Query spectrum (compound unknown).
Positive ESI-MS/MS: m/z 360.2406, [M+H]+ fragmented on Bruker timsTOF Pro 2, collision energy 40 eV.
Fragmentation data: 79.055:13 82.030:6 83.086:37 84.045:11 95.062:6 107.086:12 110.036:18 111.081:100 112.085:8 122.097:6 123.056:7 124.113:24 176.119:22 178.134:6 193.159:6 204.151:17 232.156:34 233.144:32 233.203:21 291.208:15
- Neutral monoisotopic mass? 359.2321
- Peak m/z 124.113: C8H14N+
- what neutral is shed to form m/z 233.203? C4H5N3O2
- Which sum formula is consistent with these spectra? C19H29N5O2
- Which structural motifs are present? amide, pyrrolidine
- Output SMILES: n1nc(C(=O)N2CC3(CCC3)CC2CNC(=O)C2(C(C)C)CC2)cn1C
